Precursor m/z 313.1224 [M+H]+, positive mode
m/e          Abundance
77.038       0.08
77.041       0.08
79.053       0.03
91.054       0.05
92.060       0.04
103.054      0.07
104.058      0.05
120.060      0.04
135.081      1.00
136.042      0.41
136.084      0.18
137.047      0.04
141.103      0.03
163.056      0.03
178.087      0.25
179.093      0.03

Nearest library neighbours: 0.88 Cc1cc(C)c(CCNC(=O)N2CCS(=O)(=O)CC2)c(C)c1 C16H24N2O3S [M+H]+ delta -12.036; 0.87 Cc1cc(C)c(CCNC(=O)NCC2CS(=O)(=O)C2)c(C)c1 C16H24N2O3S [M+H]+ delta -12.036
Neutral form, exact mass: 312.1144
Which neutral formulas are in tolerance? C14H26ClFS2 (+0.9 ppm), C14H20N2O4S (+2.4 ppm), C10H19F2N4O3P (-3.7 ppm), C13H23Cl2FN2O (-6.5 ppm), C14H23ClF2OS (+8.0 ppm); 49 CHNOPSFCl formulas within 10 ppm
What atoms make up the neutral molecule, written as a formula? C14H20N2O4S
Identify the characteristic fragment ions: 91.054 = benzyl/tropylium; 77.038 = phenyl
What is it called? N-[(3-methoxy-5-methylphenyl)methyl]-1,1-dioxo-1lambda6-thiomorpholine-4-carboxamide
Top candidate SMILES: COc1cc(C)cc(CNC(=O)N2CCS(=O)(=O)CC2)c1
Which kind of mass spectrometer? Bruker timsTOF Pro 2
CE: 20/40/60 eV combined
CCS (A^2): 245.0
